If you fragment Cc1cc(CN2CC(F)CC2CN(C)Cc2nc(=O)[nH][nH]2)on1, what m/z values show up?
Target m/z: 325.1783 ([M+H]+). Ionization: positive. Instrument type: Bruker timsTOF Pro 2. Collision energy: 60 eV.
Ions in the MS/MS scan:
68.050 191 C4H6N+
80.050 59
94.066 143
96.045 999
102.072 60 C5H9FN+
106.066 62
114.072 259 C6H9FN+
